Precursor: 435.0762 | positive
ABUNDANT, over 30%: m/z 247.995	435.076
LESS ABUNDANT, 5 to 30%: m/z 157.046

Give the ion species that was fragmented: [M+H]+
What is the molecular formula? C19H16F2N4O2S2
Molecular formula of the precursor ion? C19H17F2N4O2S2+
Annotate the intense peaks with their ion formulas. 247.995 C10H6N3OS2+
Identify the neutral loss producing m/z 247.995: C9H11F2NO
Sum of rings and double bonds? 13
Q: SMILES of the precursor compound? CN(Cc1ccc(OC(F)F)cc1)C(=O)CSc1nnc2sc3ccccc3n12
Which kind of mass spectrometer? Bruker timsTOF Pro 2
Which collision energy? 20 eV
Collision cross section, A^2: 193.9
